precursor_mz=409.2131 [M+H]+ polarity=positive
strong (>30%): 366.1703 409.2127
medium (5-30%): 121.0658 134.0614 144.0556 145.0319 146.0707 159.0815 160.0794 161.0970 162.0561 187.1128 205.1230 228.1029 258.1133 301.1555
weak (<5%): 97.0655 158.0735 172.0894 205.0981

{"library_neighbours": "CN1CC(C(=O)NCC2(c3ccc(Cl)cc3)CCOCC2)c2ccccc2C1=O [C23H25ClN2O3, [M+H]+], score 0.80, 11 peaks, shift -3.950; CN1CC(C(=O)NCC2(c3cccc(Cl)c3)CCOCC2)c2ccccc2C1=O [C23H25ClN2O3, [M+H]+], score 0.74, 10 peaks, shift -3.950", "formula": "C24H28N2O4", "fragments": "366.1703 C22H24NO4+, 258.1133 C15H16NO3+, 228.1029 C14H14NO2+, 187.1128 C13H15O+, 162.0561 C9H8NO2+, 159.0815 C11H11O+, 134.0614 C8H8NO+, 121.0658 C8H9O+", "smiles": "c1cccc2c1C(C(=O)NCC1(c3ccc(OC)cc3)CCOCC1)CN(C)C2=O", "instrument": "Bruker timsTOF Pro 2", "collision_energy": "stepped 20/40/60 eV", "ccs": "188.2"}
